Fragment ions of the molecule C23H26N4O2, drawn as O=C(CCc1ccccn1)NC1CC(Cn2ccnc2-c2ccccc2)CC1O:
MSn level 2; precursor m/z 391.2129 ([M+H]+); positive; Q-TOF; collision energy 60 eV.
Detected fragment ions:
77.0395 2 = C6H5+
78.0345 10 = C5H4N+
93.0576 2 = C6H7N+
104.0504 3 = C7H6N+
106.0658 100 = C7H8N+
133.0774 3 = C8H9N2+
134.0609 51 = C8H8NO+
145.0772 34 = C9H9N2+
CCS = 196.8
